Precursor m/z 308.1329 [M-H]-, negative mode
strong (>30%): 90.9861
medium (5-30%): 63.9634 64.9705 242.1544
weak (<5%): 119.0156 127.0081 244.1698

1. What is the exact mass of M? 309.1399
2. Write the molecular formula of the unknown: C16H23NO3S
3. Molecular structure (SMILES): CC(C)(CNC(=O)C1CCS(=O)(=O)C1)c1ccccc1C
4. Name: N-[2-methyl-2-(2-methylphenyl)propyl]-1,1-dioxo-1lambda6-thiolane-3-carboxamide
5. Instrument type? Bruker timsTOF Pro 2
6. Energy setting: 40 eV
7. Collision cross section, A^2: 175.7
